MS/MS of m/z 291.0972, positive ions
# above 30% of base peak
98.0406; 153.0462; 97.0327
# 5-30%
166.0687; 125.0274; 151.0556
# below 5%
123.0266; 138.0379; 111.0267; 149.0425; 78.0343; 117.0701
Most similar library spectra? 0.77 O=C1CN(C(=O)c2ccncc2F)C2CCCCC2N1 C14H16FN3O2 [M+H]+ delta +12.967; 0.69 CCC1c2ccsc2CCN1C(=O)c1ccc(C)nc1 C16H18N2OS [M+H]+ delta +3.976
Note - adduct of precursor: [M+H]+
Which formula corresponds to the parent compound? C15H15FN2OS
Peak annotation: 153.0462 C7H6FN2O+; 98.0406 C5H5FN+; 97.0327 C5H4FN+
Rings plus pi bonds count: 9
Structure, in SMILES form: C1(CC)c2ccsc2CCN1C(=O)c1ccncc1F
What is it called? 4-{4-ethyl-4H,5H,6H,7H-thieno[3,2-c]pyridine-5-carbonyl}-3-fluoropyridine
Which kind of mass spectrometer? Bruker timsTOF Pro 2
Collision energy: 40 eV
Collision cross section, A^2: 170.9
